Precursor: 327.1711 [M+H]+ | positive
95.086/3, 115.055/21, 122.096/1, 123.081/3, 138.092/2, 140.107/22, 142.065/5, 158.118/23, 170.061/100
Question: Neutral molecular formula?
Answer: C19H22N2O3
Question: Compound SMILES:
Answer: C1CCN(C(=O)c2ccc(-c3ccccc3)[nH]2)C(CCC(=O)O)C1
Question: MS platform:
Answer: Bruker timsTOF Pro 2
Question: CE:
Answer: 40 eV
Question: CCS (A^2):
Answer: 180.8
